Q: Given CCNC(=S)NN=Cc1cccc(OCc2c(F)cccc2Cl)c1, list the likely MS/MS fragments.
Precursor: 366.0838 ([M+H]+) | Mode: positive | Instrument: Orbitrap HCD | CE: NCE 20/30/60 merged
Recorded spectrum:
strong (>30%): 143.0057 [C7H5ClF+] 264.0585 [C14H12ClFNO+]
medium (5-30%): 46.0651 [C2H8N+] 93.0569 [C6H7N+] 262.0429 [C14H10ClFNO+] 279.0698 [C14H13ClFN2O+] 321.0260 [C15H11ClFN2OS+] 366.0833 [C17H18ClFN3OS+]
